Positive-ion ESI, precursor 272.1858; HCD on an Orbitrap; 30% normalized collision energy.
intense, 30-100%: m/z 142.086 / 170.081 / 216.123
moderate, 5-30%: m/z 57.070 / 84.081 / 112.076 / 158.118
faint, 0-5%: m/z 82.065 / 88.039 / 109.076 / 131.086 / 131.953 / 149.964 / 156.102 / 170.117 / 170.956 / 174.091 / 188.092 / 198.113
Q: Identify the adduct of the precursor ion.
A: [M+H]+
Q: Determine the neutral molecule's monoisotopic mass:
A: 271.1784
Q: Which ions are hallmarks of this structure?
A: 84.081 = tetrahydropyridinium (piperidine type), 57.070 = butyl cation
Q: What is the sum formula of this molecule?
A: C14H25NO4
Q: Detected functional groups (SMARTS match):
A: ester, amide, piperidine
Q: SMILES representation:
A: CCOC(=O)C1CCN(C(=O)COC(C)CC)CC1
